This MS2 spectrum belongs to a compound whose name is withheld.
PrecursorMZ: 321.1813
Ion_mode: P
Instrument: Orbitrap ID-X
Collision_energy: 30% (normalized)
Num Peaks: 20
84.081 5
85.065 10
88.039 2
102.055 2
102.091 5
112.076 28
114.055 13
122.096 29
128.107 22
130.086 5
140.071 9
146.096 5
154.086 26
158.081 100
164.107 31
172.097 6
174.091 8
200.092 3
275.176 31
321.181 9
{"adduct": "[M+H]+", "neutral_mass": "320.1736", "precursor_ion": "C17H25N2O4+", "fragments": "275.176 C16H23N2O2+; 164.107 C10H14NO+; 158.081 C7H12NO3+", "formula": "C17H24N2O4", "smiles": "CCc1ccccc1NC(=O)CC(NCC1CCCO1)C(=O)O"}
